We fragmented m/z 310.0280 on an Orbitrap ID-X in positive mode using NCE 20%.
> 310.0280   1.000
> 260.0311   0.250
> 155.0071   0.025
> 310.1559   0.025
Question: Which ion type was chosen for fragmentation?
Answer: [M+H]+
Question: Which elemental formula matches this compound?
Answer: C13H9F2N3S2
Question: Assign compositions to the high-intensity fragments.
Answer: 260.0311 C12H10N3S2+
Question: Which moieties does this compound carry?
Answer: thioether; benzene ring; thiophene
Question: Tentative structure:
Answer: FC(F)Sc1nnc(-c2cccs2)n1-c1ccccc1
